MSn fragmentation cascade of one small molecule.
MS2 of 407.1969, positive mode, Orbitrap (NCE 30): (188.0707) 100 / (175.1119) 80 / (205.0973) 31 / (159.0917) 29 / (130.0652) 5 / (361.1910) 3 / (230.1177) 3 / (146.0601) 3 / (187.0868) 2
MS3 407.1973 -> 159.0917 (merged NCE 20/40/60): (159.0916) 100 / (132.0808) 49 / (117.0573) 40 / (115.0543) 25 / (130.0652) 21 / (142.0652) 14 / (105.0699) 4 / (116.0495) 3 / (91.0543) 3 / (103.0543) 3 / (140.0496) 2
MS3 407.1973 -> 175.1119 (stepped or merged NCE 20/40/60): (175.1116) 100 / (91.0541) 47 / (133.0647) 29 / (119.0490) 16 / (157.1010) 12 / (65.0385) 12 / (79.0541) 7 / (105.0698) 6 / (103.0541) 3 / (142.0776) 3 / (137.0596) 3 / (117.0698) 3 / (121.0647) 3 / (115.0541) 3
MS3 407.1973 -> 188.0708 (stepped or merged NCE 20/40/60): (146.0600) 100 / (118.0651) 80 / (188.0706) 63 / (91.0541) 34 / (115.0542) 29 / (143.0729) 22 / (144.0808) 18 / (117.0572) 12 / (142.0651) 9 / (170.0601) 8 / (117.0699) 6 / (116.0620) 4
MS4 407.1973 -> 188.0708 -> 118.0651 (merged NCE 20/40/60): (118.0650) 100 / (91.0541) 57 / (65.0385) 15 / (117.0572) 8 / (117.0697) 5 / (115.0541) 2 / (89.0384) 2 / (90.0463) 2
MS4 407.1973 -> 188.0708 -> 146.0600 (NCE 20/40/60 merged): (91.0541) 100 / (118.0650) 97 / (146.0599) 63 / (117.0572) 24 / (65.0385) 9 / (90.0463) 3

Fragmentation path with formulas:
C24H27N2O4+ -(C14H16O4)-> C10H11N2+
C24H27N2O4+ -(C12H12N2O3)-> C12H15O+
C24H27N2O4+ -(C13H17NO2)-> C11H10NO2+ -(C3H2O2)-> C8H8N+
C24H27N2O4+ -(C13H17NO2)-> C11H10NO2+ -(C2H2O)-> C9H8NO+
Adduct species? [M+H]+
Proposed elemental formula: C24H26N2O4
Compound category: Organic acids and derivatives / Carboxylic acids and derivatives
SMILES: CC1(C)CCc2cc(CC(=O)NC(Cc3c[nH]c4ccccc34)C(=O)O)ccc2O1
